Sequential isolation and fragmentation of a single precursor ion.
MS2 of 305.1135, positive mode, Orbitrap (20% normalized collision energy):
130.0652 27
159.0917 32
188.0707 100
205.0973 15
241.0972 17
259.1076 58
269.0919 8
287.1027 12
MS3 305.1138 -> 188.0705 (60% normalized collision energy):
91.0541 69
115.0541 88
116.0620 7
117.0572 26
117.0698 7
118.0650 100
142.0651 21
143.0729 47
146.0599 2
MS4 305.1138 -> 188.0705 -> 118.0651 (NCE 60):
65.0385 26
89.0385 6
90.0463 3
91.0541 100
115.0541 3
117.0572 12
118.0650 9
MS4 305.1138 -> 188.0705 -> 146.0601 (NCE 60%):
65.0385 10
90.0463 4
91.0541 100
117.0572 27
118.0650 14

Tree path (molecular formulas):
C15H17N2O5+ -(C4H7NO3)-> C11H10NO2+ -(C3H2O2)-> C8H8N+
C15H17N2O5+ -(C4H7NO3)-> C11H10NO2+ -(C2H2O)-> C9H8NO+
Q: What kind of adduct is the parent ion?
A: [M+H]+
Q: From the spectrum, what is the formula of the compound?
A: C15H16N2O5
Q: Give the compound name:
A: N-(3-carboxypropanoyl)tryptophan
Q: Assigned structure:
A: c12ccccc1c(CC(NC(=O)CCC(=O)O)C(=O)O)c[nH]2
Q: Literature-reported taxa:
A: Glycine max
